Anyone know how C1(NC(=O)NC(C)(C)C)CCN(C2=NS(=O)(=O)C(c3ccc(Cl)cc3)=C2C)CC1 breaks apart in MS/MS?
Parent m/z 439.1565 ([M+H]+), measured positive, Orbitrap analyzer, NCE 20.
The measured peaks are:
**high (> 30 %)** 340.088 [C15H19ClN3O2S+] 366.067 [C16H17ClN3O3S+] 383.094 [C16H20ClN4O3S+]
**low (≤ 5 %)** 74.096 [C4H12N+] 323.062 [C15H16ClN2O2S+]
